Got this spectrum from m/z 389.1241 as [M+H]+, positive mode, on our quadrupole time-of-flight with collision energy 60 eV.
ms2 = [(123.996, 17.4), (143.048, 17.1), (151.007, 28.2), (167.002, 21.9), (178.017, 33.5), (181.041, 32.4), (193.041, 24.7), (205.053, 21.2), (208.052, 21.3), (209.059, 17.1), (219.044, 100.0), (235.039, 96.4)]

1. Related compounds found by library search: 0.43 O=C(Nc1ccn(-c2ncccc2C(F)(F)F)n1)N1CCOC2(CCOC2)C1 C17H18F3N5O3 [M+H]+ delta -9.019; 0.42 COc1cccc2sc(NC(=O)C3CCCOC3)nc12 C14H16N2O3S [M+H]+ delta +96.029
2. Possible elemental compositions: C16H17ClN8O2 (+1.4 ppm), C12H22ClF5N2O4 (-5.2 ppm), C17H22ClFN2O5 (-8.5 ppm); 155 CHNOPSFCl formulas within 10 ppm
3. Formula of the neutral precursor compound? C16H17ClN8O2
4. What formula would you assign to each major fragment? 235.039 C10H8ClN4O+, 209.059 C9H10ClN4+, 178.017 C8H5ClN3+, 123.996 C6H3ClN+
5. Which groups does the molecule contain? amide, benzene ring, aryl chloride
6. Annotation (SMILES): Cc1nc(-c2ccc(NC(=O)c3cn(CC(=O)N(C)C)nn3)cc2Cl)n[nH]1
